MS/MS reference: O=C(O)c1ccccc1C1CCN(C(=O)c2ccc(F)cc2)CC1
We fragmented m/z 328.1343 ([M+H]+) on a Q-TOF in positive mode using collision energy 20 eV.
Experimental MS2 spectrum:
117.0701 49 C9H9+
123.0247 880 C7H4FO+
143.0863 101
170.0968 23 C12H12N+
188.1077 119
204.1025 30
310.1239 36 C19H17FNO2+
328.1352 999 C19H19FNO3+
